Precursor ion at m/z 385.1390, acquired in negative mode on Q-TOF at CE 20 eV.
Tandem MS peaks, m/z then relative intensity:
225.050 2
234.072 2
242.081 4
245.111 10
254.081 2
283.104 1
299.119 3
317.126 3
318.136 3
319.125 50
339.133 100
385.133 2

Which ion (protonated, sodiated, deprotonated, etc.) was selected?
[M+HCOO]-
Molecular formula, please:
C17H19F3N2O2
Structural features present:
amide, benzene ring, trifluoromethyl
2D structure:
CNC(=O)C1CN(C(=O)C2(Cc3ccc(C(F)(F)F)cc3)CC2)C1
